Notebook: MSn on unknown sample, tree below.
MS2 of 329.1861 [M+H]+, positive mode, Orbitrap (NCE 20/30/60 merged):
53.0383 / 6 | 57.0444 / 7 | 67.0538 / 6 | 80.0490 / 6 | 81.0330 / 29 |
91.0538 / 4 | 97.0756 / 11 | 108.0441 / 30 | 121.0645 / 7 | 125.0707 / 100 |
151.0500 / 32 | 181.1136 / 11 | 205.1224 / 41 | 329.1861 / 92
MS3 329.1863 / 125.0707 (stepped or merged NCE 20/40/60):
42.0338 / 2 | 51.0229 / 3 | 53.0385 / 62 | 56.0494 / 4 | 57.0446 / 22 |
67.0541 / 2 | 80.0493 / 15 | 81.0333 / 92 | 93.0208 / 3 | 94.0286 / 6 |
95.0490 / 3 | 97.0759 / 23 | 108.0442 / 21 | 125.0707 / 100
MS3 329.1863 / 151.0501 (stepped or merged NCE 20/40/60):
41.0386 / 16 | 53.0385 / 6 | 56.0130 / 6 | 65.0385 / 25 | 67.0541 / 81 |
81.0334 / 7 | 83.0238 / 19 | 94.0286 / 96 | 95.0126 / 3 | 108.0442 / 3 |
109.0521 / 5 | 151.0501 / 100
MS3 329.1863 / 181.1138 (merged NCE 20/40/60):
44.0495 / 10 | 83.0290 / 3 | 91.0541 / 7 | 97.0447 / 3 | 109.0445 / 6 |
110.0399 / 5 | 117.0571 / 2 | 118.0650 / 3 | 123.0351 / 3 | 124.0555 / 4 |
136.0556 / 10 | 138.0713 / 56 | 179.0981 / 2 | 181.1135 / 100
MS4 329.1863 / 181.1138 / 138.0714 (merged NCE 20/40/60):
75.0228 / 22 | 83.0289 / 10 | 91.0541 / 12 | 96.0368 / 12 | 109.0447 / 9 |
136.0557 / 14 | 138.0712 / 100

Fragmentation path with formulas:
C19H25N2O3+, minus C13H16O2 gives C6H9N2O+
C19H25N2O3+, minus C12H18O gives C7H7N2O2+
Q: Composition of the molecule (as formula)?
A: C19H24N2O3
Q: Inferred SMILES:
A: CC(=NNC(=O)c1cc(C(C)C)cc(C(C)C)c1O)c1ccco1
